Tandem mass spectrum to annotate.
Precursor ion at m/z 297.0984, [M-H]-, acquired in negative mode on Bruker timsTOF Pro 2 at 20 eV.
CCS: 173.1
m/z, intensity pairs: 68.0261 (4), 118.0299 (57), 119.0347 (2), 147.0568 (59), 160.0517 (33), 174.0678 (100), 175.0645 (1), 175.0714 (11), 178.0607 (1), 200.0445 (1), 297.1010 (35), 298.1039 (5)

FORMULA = C15H14N4O3
SMILES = c1ccc(-c2nnc[nH]2)c(OCC(=O)NCc2ccco2)c1
